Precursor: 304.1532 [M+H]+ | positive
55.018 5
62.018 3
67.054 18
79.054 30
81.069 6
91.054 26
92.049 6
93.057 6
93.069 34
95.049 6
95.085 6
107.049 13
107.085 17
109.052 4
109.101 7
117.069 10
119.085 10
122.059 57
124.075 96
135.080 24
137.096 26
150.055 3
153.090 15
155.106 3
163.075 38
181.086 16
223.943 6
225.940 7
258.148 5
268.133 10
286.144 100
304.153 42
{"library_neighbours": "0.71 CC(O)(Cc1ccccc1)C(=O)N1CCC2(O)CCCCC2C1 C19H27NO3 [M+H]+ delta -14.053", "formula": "C17H21NO4", "fragments": "286.144 C17H20NO3+; 124.075 C7H10NO+; 122.059 C7H8NO+", "rdbe": "8", "name": "N-(4-methoxyphenyl)-2-oxo-1-oxaspiro[4.5]decane-4-carboxamide", "smiles": "COc1ccc(NC(=O)C2CC(=O)OC23CCCCC3)cc1", "instrument": "Orbitrap ID-X", "collision_energy": "merged NCE 15/20/60"}
